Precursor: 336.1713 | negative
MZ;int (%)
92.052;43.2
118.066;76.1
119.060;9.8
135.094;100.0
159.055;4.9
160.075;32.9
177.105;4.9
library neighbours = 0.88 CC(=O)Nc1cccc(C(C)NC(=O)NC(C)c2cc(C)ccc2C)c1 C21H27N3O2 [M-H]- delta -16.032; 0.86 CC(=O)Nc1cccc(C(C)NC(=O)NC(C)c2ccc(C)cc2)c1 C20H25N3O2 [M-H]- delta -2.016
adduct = [M-H]-
formula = C20H23N3O2
fragments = 135.094 C8H11N2-, 118.066 C8H8N-, 92.052 C6H6N-
smiles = CC(=O)Nc1cccc(C(C)NC(=O)NC2Cc3ccccc3C2)c1
instrument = Bruker timsTOF Pro 2
collision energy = 60 eV
ccs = 182.5
